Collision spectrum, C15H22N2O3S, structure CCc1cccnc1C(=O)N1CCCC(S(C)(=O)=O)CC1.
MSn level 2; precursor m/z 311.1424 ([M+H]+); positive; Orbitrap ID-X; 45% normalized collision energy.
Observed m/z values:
**DOMINANT [30-100%]** 106.065 [C7H8N+]
**INTERMEDIATE [5-30%]** 124.076 [C7H10NO+], 152.071, 231.149 [C14H19N2O+]
**MINOR [0-5%]** 79.054 [C6H7+], 81.070 [C6H9+], 163.087 [C9H11N2O+]
